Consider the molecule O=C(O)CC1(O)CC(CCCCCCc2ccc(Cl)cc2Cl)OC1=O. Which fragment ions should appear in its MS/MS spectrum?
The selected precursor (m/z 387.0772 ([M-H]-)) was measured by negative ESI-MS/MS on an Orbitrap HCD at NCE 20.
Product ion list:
387.0755: 1.00; 327.0547: 0.69; 325.0755: 0.21
111.0087: 0.13; 85.0294: 0.13; 57.0344: 0.11
343.0857: 0.06; 255.0707: 0.05; 369.0652: 0.04
59.0137: 0.03; 60.9930: 0.02; 101.0243: 0.02
